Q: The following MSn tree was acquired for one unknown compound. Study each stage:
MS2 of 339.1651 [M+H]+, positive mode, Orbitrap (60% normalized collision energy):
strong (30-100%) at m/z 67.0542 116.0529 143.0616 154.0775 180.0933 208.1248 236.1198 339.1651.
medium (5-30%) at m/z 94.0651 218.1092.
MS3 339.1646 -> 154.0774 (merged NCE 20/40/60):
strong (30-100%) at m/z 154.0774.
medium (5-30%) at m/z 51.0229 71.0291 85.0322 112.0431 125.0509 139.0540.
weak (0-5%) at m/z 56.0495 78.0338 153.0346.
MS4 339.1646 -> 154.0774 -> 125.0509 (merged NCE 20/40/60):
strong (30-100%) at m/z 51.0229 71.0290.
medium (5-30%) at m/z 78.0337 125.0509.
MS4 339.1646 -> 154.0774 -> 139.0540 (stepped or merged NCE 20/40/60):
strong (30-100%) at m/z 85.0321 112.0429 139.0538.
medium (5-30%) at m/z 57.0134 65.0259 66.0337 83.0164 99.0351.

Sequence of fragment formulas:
C16H24FN4OS+ -(C9H15NOS)-> C7H9FN3+ -(CH3N)-> C6H6FN2+
C16H24FN4OS+ -(C9H15NOS)-> C7H9FN3+ -(CH3)-> C6H6FN3+
1. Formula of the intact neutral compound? C16H23FN4OS
2. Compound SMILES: CCc1ncnc(N2CCCC(C(=O)N3CCSCC3)C2)c1F
